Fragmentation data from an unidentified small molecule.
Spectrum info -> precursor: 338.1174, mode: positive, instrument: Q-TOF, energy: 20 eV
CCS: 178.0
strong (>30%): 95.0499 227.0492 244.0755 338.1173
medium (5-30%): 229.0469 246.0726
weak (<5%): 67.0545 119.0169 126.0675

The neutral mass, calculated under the [M+H]+ assumption, is 338.1174 - 1.0073 = 337.1101 Da.
Of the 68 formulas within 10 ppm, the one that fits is C15H19N3O4S (+1.5 ppm, RDBE 8).
Product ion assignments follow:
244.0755 C9H14N3O3S+, loss of C6H6O
227.0492 C9H11N2O3S+, loss of C6H9NO
119.0169 C4H7O2S+, loss of C11H13N3O2
95.0499 C6H7O+, loss of C9H13N3O3S
67.0545 C5H7+, loss of C10H13N3O4S
Annotated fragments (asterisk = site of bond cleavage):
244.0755 *NC(=O)c1cnn(C2CCS(=O)(=O)C2)c1C
227.0492 *C(=O)c1cnn(C2CCS(=O)(=O)C2)c1C
119.0169 *C1CCS(=O)(=O)C1
95.0499 *CCc1ccco1
Output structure Cc1c(C(=O)NCCc2ccco2)cnn1C1CCS(=O)(=O)C1, formula C15H19N3O4S.
